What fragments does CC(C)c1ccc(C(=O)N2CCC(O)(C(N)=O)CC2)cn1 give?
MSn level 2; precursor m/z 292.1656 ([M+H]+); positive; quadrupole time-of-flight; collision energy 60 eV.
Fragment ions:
strong (>30%): 106.0662 [C7H8N+] 107.0738 [C7H9N+] 134.0608 [C8H8NO+] 150.0921 [C9H12NO+]
medium (5-30%): 77.0394 [C6H5+] 79.0550 [C6H7+] 91.0549 [C7H7+] 92.0509 [C6H6N+] 105.0579 [C7H7N+] 105.0706 [C8H9+] 120.0816 [C8H10N+] 121.0893 [C8H11N+] 122.0974 [C8H12N+] 161.0722 [C9H9N2O+] 162.0809 [C9H10N2O+] 177.1029 [C10H13N2O+] 231.1139 [C13H15N2O2+] 247.1450 [C14H19N2O2+]
